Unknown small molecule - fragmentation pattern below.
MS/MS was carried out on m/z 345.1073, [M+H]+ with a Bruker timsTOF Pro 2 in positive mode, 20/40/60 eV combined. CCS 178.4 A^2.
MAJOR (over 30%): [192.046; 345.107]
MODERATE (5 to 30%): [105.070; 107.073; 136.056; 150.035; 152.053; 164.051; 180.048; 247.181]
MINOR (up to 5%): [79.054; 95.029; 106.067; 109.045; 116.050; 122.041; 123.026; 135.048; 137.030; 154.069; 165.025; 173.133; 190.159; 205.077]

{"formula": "C18H17FN2O2S", "smiles": "CSc1cccc(N(C)C(=O)c2cc3c(cc2F)NC(=O)CC3)c1"}
